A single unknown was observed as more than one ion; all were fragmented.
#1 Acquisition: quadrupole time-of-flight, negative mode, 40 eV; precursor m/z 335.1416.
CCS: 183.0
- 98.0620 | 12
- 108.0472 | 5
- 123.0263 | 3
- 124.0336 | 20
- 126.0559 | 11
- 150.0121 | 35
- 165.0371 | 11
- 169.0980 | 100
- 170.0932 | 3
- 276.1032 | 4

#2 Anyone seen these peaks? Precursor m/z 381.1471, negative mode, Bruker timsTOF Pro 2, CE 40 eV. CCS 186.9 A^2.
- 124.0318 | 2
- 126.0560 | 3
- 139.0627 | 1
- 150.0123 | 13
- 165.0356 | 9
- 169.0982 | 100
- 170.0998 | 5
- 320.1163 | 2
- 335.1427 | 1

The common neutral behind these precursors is 336.1489 from 335.1416 as [M-H]-, 336.1489 from 381.1471 as [M+HCOO]-.
FORMULA	C17H21FN2O4
FRAGMENTS	from the [M+HCOO]- precursor, 169.0982 C8H13N2O2-; 165.0356 C9H6FO2-; 150.0123 C8H3FO2-
SMILES	COc1ccc(CC(=O)N2CC3COCCC3(C(N)=O)C2)cc1F
